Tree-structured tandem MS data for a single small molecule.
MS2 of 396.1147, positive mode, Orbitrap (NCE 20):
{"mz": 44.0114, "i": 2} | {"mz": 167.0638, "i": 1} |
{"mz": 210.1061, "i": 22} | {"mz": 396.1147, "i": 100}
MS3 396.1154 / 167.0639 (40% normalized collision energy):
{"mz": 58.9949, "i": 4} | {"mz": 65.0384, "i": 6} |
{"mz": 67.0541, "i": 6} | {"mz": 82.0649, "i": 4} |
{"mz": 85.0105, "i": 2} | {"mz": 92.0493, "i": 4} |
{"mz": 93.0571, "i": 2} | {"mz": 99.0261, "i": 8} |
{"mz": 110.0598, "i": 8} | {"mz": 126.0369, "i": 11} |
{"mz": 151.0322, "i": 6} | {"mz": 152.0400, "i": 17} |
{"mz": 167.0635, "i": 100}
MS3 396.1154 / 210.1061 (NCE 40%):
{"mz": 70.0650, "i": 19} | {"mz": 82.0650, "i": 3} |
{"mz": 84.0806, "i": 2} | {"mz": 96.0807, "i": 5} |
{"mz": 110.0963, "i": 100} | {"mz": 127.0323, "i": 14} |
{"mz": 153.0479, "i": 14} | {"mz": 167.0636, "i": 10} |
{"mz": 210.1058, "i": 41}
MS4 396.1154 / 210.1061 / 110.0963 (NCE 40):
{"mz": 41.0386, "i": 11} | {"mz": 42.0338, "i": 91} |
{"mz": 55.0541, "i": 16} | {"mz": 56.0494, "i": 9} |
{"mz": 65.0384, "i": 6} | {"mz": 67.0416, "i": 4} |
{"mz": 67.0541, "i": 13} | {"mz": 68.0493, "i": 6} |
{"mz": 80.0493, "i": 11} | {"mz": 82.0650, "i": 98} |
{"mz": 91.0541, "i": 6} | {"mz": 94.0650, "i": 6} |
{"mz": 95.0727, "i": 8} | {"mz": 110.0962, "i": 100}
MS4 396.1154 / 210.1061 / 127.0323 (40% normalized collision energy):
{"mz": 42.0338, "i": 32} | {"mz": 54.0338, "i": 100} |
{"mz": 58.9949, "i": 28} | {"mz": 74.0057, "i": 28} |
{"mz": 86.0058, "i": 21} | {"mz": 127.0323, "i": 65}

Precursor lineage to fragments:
C18H23ClN3O3S+, minus C10H12ClNO3 gives C8H11N2S+
C18H23ClN3O3S+, minus C8H7ClO3 gives C10H16N3S+, minus C3H4N2S gives C7H12N+
C18H23ClN3O3S+, minus C8H7ClO3 gives C10H16N3S+, minus C5H9N gives C5H7N2S+
1. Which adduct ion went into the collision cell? [M+H]+
2. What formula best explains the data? C18H22ClN3O3S
3. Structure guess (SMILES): COC(=O)c1ccc(OCCN2CCCC(c3nnc(C)s3)C2)c(Cl)c1
